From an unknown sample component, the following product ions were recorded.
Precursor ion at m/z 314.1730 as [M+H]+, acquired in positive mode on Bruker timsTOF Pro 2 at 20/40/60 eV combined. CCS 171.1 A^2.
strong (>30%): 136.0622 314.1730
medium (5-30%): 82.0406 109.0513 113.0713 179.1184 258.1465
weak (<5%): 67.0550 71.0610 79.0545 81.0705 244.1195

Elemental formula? C15H19N7O. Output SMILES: CCc1nnc(CC2CCC(Nc3nccn4cnnc34)C2)o1.
